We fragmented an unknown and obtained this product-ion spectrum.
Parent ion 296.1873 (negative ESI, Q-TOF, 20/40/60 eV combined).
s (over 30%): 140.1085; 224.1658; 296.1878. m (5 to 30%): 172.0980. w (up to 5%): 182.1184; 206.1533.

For [M-H]- the neutral molecule weighs 296.1873 + 1.0073 = 297.1946.
Formula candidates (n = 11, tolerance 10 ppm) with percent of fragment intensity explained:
C9H27N7O2S -0.4 ppm, 99%
C16H27NO4 +1.9 ppm, 100%
C10H28N5O3P +5.4 ppm, 100%
C14H24FN5O -6.4 ppm, 91%
C9H24FN7O3 +7.1 ppm, 100%
Tied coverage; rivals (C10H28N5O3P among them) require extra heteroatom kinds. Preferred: C16H27NO4, +1.9 ppm, RDBE 4.
Interpretation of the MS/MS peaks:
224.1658 C13H22NO2-, loss of C3H4O2
172.0980 C8H14NO3-, loss of C8H12O
140.1085 C8H14NO-, loss of C8H12O3
Substructure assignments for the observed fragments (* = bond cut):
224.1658 *N(CC1CCCO1)C(=O)C1CCCC(C)C1
172.0980 *N(CCC(=O)O)CC1CCCO1
140.1085 *N(*)C(=O)C1CCCC(C)C1
Spectrum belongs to 3-[1-(3-methylcyclohexyl)-N-[(oxolan-2-yl)methyl]formamido]propanoic acid (C16H27NO4); structure given as CC1CCCC(C(=O)N(CCC(=O)O)CC2CCCO2)C1.
